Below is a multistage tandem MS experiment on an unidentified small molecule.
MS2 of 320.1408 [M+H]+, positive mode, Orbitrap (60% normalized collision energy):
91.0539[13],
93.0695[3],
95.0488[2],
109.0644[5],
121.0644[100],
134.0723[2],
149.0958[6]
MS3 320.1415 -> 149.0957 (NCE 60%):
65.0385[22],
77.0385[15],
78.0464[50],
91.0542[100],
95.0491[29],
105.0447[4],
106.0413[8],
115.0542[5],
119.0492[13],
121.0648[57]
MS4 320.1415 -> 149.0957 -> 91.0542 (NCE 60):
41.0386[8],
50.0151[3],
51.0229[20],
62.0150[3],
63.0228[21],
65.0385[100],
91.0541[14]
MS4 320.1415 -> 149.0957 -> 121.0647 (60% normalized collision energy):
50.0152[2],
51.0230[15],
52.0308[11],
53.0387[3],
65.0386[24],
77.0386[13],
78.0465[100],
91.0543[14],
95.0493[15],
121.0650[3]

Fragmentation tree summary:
C18H23ClNO2+ -(C8H10ClNO)-> C10H13O+ -(C3H6O)-> C7H7+
C18H23ClNO2+ -(C8H10ClNO)-> C10H13O+ -(C2H4)-> C8H9O+
What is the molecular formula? C18H22ClNO2
Top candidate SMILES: CCC(NCC(O)c1ccc(Cl)cc1)c1ccc(OC)cc1
